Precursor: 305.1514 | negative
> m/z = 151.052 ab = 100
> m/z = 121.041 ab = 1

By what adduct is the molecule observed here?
[M-H]-
Candidate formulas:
C16H22N2O4 (+2.3 ppm), C15H27ClO4 (-3.6 ppm), C17H23FN2S (+6.8 ppm), C16H25ClF2O (+8.1 ppm); 24 CHNOPSFCl formulas within 10 ppm
What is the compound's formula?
C16H22N2O4
Which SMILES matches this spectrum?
COc1ccnc(C(=O)NCC(C(=O)O)C2CCCCC2)c1
Instrument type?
Bruker timsTOF Pro 2
CE:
40 eV
CCS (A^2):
177.4
